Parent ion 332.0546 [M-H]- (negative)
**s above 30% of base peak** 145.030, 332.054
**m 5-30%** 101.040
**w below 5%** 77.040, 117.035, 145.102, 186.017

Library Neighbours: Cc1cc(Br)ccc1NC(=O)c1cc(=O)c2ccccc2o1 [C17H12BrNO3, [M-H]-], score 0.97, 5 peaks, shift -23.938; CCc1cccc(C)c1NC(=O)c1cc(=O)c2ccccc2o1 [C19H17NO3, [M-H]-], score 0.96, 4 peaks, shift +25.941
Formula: C17H10F3NO3
Fragments: 186.017 C8H3F3NO-, 145.030 C9H5O2-, 101.040 C8H5-
Smiles: O=C(Nc1cccc(C(F)(F)F)c1)c1cc(=O)c2ccccc2o1
Instrument: Bruker timsTOF Pro 2
Collision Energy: stepped 20/40/60 eV
Ccs: 173.3
